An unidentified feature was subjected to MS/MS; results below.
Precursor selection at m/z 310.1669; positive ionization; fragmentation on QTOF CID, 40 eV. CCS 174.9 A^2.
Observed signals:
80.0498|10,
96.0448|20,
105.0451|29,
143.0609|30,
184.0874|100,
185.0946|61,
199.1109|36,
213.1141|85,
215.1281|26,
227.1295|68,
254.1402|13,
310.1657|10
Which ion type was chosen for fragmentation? [M+H]+
Monoisotopic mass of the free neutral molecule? 309.1590
PRECURSOR_FORMULA: C17H20N5O+
Annotate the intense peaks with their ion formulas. 227.1295 C13H15N4+; 213.1141 C12H13N4+; 184.0874 C11H10N3+
Peak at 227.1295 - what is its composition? C13H15N4+
Neutral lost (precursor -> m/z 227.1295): C4H5NO
Which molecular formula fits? C17H19N5O
Note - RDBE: 11
Substructure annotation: aniline nitrogen; pyridine; pyrimidine
Predicted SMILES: Cc1cc(CN(C)c2nc(-c3cccnc3)nc(C)c2C)no1
Name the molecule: N,5,6-trimethyl-N-[(5-methyl-1,2-oxazol-3-yl)methyl]-2-(pyridin-3-yl)pyrimidin-4-amine
